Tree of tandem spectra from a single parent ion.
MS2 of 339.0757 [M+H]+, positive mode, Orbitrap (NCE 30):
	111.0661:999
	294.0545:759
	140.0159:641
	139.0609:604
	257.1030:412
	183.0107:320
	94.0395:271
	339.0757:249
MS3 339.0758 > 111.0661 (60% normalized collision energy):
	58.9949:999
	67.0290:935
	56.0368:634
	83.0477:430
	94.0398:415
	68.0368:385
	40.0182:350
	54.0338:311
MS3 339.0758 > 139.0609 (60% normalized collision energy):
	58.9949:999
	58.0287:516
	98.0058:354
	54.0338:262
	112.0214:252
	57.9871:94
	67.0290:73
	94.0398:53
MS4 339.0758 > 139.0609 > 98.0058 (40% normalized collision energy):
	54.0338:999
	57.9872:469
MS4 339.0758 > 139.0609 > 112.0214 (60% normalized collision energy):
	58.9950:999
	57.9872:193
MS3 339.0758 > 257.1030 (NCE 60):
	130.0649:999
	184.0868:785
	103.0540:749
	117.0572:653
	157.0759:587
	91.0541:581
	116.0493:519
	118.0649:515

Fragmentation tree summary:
C13H15N4O5S+ -(C9H8O5S)-> C4H7N4+
C13H15N4O5S+ -(C8H8O4S)-> C5H7N4O+
{"formula": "C13H14N4O5S", "smiles": "Cc1cc(S(=O)(=O)Nc2cnn(CC(N)=O)c2)ccc1C(=O)O"}
